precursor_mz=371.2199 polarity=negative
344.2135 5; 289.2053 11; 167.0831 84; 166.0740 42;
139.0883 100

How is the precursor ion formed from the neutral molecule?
[M-H]-
State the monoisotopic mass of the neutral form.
372.2274
Formula:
C19H28N6O2
Elucidated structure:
CC(C)Cn1nnc2c1CC(c1nc(CC(=O)NC3CCCC3)no1)CC2
Instrument:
Bruker timsTOF Pro 2
Which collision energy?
40 eV
Collision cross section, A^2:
197.6
